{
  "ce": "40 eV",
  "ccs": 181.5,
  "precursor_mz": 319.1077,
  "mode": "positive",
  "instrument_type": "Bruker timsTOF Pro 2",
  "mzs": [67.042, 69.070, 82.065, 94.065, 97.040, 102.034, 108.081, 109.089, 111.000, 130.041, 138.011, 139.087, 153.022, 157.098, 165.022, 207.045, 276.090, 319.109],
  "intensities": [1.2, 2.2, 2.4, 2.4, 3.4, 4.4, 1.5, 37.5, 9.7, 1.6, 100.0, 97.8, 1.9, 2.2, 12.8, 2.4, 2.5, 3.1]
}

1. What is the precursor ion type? [M+H]+
2. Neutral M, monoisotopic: 318.0996
3. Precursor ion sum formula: C14H16ClN6O+
4. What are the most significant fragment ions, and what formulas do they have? 139.087 C7H11N2O+, 111.000 C6H4Cl+, 97.040 C4H5N2O+
5. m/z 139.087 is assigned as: C7H11N2O+
6. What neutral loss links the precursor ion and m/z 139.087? C7H5ClN4
7. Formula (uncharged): C14H15ClN6O
8. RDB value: 10
9. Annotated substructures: benzene ring, aryl chloride
10. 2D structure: CC(C)Cc1nc(Cn2nnc(-c3ccc(Cl)cc3)n2)no1
